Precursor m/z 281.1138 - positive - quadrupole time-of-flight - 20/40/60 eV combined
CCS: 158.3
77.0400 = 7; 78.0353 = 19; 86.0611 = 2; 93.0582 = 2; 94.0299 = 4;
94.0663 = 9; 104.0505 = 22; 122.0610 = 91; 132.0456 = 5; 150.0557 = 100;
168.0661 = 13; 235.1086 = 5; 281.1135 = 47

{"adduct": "[M+H]+", "candidate_formulas": "C13H16N2O5 (+2.1 ppm), C14H12N6O (-2.6 ppm), C13H25ClS2 (-7.5 ppm), C13H19ClF2O2 (+8.4 ppm), C12H19F2O3P (+9.1 ppm); 26 CHNOPSFCl formulas within 10 ppm", "formula": "C13H16N2O5", "name": "4-(3-ethoxypyridine-2-carbonyl)morpholine-2-carboxylic acid", "smiles": "CCOc1cccnc1C(=O)N1CCOC(C(=O)O)C1"}
